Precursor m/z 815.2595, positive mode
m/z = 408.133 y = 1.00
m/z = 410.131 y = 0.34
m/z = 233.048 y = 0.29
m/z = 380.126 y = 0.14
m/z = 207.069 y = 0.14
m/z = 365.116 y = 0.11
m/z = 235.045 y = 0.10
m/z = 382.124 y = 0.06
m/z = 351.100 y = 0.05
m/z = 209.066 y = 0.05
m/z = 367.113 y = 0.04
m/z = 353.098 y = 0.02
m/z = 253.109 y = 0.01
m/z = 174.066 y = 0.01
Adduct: [2M+H]+
Formula: C20H18ClN7O
Groups: amide, benzene ring, pyrazole, aryl chloride
Smiles: CCc1c(C(=O)Nc2cccc(-c3nnnn3C)c2)cnn1-c1cccc(Cl)c1
Name: 1-(3-chlorophenyl)-5-ethyl-N-[3-(1-methyl-1H-1,2,3,4-tetrazol-5-yl)phenyl]-1H-pyrazole-4-carboxamide
Instrument: Bruker timsTOF Pro 2
Collision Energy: stepped 20/40/60 eV
Ccs: 284.3
